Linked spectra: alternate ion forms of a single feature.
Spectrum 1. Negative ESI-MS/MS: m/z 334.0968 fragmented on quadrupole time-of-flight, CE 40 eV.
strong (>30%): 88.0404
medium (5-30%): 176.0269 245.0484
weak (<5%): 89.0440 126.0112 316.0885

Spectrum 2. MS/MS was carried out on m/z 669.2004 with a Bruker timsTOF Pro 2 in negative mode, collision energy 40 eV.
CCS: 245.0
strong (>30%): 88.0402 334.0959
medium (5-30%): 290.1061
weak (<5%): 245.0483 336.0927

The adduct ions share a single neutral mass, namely 335.1041 from 334.0968 as [M-H]-, 335.1038 from 669.2004 as [2M-H]-.
1. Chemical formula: C16H18ClN3O3
2. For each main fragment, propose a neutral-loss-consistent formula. from the [M-H]- precursor, 245.0484 C13H10ClN2O-, 176.0269 C10H7ClN-, 88.0404 C3H6NO2-
3. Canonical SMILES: Cc1nn(-c2ccc(Cl)cc2)c(C)c1CC(=O)N(C)CC(=O)O
